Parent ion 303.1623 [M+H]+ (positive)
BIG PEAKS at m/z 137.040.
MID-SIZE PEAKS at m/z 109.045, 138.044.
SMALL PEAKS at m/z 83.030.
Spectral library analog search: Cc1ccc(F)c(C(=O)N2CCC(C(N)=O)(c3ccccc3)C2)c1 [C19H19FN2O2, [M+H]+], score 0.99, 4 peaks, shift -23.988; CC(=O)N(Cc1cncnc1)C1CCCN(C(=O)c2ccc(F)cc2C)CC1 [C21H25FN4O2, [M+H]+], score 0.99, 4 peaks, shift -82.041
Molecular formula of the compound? C16H19FN4O
What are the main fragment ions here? 137.040 C8H6FO+, 109.045 C7H6F+
Peaks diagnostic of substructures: 109.045 = fluorobenzyl
Q: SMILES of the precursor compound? Cc1cccc(C(=O)N2CCC(Cn3cncn3)CC2)c1F
Instrument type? Bruker timsTOF Pro 2
Energy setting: 40 eV
CCS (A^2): 170.7
